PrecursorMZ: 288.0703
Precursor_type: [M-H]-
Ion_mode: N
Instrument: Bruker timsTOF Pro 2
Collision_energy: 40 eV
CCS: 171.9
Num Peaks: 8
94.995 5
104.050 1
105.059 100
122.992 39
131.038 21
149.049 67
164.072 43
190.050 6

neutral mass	289.0773
formula	C15H15NO3S
precursor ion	C15H14NO3S-
groups	ester, amide, methoxy, benzene ring, thiophene
smiles	COC(=O)c1ccc(C)c(NC(=O)Cc2ccsc2)c1
